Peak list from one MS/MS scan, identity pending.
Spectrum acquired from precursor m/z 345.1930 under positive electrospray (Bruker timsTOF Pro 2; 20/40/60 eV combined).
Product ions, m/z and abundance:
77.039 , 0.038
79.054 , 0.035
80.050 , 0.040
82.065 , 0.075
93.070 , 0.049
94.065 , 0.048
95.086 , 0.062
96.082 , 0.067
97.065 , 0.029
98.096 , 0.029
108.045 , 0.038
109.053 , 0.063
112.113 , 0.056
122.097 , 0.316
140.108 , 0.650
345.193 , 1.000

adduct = [M+H]+
formula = C18H24N4O3
smiles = Cc1noc(COc2ccc(NC(=O)CCC3CCNCC3)cc2)n1
